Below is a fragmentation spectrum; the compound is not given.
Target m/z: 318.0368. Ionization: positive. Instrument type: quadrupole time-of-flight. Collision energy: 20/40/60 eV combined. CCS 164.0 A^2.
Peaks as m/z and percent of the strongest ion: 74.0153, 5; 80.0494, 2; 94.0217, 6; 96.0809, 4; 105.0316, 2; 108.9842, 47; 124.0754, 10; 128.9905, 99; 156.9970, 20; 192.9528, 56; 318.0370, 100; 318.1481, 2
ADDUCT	[M+H-H2O]+
FORMULA	C13H15ClFNO4S
NAME	3-[1-(3-chloro-2-fluorobenzenesulfonyl)pyrrolidin-2-yl]propanoic acid
SMILES	O=C(O)CCC1CCCN1S(=O)(=O)c1cccc(Cl)c1F
